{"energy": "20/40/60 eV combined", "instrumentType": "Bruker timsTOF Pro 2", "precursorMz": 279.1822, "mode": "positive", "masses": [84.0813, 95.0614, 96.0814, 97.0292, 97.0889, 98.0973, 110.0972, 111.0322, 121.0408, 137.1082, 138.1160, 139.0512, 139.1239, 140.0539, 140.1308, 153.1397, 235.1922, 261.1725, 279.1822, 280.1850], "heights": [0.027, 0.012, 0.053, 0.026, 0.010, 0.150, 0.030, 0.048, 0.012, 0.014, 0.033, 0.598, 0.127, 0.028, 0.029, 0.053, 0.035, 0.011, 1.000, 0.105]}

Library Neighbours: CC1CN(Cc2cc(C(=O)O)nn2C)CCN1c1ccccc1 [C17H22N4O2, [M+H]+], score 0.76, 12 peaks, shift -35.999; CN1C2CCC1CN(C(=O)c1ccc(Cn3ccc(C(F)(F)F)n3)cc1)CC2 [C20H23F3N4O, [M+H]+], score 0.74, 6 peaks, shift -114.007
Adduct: [M+H]+
Formula: C14H22N4O2
Fragments: 139.1239 C8H15N2+; 139.0512 C6H7N2O2+; 98.0973 C6H12N+
Groups: carboxylic acid; tertiary amine; piperidine; piperazine; pyrazole
Smiles: Cn1nc(C(=O)O)cc1CN1CCN2CCCCC2C1
